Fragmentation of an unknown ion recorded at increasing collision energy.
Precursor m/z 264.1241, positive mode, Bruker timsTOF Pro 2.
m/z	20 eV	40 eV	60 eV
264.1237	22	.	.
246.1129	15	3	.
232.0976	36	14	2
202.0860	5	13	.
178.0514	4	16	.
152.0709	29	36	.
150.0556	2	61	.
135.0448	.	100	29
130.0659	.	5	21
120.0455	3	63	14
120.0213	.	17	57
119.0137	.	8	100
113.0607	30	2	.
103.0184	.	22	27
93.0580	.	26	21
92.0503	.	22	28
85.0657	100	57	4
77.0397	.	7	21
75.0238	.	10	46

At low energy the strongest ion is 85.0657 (C5H9O+), but at high energy 119.0137 (C7H3O2+) outgrows it.
adduct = [M+H]+
fragments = 246.1129 C14H16NO3+; 232.0976 C13H14NO3+; 202.0860 C12H12NO2+; 178.0514 C9H8NO3+; 152.0709 C8H10NO2+; 150.0556 C8H8NO2+; 135.0448 C8H7O2+; 130.0659 C9H8N+
formula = C14H17NO4
name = methyl 3-(oxane-4-amido)benzoate
smiles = c1cc(NC(=O)C2CCOCC2)cc(C(=O)OC)c1
